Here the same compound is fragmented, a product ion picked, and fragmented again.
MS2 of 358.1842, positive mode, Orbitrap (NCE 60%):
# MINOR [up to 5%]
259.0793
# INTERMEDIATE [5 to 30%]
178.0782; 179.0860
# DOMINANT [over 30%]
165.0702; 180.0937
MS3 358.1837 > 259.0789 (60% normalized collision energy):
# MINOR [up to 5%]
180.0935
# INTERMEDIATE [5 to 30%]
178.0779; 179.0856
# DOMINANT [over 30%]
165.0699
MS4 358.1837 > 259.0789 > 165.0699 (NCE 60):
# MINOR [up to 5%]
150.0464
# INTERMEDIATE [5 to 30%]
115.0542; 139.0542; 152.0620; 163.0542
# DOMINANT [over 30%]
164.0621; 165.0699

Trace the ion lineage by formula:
C21H28NO2S+ -(C6H13N)-> C15H15O2S+
Adduct: [M+H]+
Formula: C21H27NO2S
Smiles: Cc1ccc(C(NC2CCCCC2)c2cccc(S(C)(=O)=O)c2)cc1
